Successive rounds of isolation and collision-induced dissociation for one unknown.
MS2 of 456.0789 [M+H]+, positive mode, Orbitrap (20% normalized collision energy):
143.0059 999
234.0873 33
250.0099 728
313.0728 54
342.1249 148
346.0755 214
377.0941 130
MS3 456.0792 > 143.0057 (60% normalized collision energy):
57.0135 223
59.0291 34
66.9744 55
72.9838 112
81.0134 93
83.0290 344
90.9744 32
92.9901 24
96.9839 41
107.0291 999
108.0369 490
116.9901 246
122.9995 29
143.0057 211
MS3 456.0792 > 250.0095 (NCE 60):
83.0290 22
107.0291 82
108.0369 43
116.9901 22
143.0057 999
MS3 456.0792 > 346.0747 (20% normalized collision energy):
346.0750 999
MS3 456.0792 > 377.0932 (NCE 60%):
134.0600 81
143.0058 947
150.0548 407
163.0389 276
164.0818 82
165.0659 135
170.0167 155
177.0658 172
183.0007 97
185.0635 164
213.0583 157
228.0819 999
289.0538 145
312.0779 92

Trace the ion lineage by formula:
C19H20ClFN3O5S+ -(C12H15N3O5S)-> C7H5ClF+
C19H20ClFN3O5S+ -(C10H10N2O3)-> C9H10ClFNO2S+
C19H20ClFN3O5S+ -(CH3O2S)-> C18H17ClFN3O3+
- Best-fit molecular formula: C19H19ClFN3O5S
- Enter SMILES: CS(=O)(=O)N(Cc1nc(-c2cc(OC)ccc2OC)no1)Cc1c(F)cccc1Cl
